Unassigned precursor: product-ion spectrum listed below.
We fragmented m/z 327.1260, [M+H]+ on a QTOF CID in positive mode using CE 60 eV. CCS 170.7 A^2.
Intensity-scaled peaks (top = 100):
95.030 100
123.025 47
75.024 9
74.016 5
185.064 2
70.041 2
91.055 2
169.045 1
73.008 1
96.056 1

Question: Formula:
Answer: C17H15FN4O2
Question: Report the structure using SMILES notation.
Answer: O=C(Nc1cccc(OCCn2cncn2)c1)c1cccc(F)c1
